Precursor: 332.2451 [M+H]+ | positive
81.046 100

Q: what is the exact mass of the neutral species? 331.2372
Formulas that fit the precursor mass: C18H29N5O (+1.9 ppm), C16H34N3O2P (-3.1 ppm), C13H29F4N5 (+5.8 ppm), C17H33NO5 (+5.9 ppm); 9 CHNOPSFCl formulas within 10 ppm
Formula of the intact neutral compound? C18H29N5O
What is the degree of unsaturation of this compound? 7
Candidate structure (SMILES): Cc1noc(C)c1CN1CCN(Cc2cnn(C(C)(C)C)c2)CC1
Identify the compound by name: 1-[(1-tert-butyl-1H-pyrazol-4-yl)methyl]-4-[(3,5-dimethyl-1,2-oxazol-4-yl)methyl]piperazine
Which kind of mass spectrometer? Bruker timsTOF Pro 2
Collision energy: 60 eV
CCS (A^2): 194.0
